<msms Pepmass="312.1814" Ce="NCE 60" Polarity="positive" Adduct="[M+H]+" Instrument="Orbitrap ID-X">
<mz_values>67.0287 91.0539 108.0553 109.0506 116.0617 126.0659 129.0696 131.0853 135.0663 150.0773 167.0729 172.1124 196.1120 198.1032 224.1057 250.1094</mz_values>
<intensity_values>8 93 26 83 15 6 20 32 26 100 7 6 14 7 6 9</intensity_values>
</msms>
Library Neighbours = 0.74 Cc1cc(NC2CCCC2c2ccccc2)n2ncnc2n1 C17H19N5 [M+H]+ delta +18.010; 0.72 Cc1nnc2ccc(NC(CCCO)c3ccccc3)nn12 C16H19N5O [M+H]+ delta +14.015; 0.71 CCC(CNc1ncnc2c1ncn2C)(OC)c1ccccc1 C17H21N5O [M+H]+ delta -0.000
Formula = C17H21N5O
Fragments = 150.0773 C6H8N5+, 131.0853 C10H11+, 91.0539 C7H7+
Rdbe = 10
Smiles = CCC(CNc1cc(C)nc2ncnn12)(OC)c1ccccc1
Name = N-(2-Methoxy-2-phenylbutyl)-5-methyl-[1,2,4]triazolo[1,5-a]pyrimidin-7-amine
